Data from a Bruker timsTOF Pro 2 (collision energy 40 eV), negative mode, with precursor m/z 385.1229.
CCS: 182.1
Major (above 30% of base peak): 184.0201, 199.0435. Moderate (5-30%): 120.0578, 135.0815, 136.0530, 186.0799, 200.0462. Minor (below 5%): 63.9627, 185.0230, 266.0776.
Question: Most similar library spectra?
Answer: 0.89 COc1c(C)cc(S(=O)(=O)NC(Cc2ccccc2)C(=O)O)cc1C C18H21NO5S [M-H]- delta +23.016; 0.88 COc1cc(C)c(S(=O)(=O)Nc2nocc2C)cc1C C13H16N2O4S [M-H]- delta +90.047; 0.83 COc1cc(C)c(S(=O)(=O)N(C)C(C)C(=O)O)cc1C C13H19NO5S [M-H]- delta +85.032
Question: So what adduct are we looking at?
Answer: [M-H]-
Question: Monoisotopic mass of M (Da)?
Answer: 386.1300
Question: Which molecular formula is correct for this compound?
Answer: C20H22N2O4S
Question: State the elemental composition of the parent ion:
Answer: C20H21N2O4S-
Question: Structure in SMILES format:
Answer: CCc1cc(=O)c2cc(NS(=O)(=O)c3cc(C)c(OC)c(C)c3)ccc2[nH]1
